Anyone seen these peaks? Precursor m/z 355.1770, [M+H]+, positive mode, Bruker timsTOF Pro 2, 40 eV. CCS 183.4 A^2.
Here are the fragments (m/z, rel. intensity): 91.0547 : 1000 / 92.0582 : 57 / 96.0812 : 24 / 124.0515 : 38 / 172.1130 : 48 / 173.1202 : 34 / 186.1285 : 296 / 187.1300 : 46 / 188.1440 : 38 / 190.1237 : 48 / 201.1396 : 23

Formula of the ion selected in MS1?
C19H23N4O3+
Elemental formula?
C19H22N4O3
Unsaturation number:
11
Annotated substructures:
alcohol, tertiary amine, benzene ring, piperidine
What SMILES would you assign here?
Cc1ocnc1-c1noc(CC2(O)CCCN(Cc3ccccc3)C2)n1
What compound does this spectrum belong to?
1-benzyl-3-{[3-(5-methyl-1,3-oxazol-4-yl)-1,2,4-oxadiazol-5-yl]methyl}piperidin-3-ol
